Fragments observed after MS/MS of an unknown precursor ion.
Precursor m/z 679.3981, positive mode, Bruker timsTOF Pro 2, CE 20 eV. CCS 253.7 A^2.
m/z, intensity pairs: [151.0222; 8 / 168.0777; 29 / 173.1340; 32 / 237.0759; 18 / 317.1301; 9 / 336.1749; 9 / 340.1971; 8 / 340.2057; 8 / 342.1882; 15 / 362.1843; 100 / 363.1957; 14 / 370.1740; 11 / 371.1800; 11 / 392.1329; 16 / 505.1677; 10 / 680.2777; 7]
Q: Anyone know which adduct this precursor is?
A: [2M+H]+
Q: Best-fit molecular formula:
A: C20H25N3O2
Q: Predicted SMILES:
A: Cc1n[nH]c(=O)c(C(=O)NC2CCCc3ccc(C(C)C)cc32)c1C
